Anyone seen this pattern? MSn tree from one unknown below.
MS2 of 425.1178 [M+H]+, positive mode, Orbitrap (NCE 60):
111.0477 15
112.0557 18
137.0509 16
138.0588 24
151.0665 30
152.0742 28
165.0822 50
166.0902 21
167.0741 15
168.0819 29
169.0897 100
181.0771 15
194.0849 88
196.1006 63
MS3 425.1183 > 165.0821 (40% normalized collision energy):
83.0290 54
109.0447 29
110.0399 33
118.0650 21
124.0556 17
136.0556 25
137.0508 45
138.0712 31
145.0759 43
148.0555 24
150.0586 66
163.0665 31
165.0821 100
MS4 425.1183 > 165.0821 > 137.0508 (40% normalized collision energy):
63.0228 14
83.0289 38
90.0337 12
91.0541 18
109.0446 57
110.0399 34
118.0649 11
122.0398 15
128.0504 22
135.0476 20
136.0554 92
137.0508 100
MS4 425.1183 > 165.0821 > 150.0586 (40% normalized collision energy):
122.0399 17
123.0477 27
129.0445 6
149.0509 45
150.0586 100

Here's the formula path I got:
C19H22FN2O6S+ -(C10H12O6S)-> C9H10FN2+ -(C2H4)-> C7H6FN2+
C19H22FN2O6S+ -(C10H12O6S)-> C9H10FN2+ -(CH3)-> C8H7FN2+
FORMULA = C19H21FN2O6S
SMILES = CCOc1ccc(S(=O)(=O)Nc2cc(F)cc(N3CCOCC3)c2)cc1C(=O)O
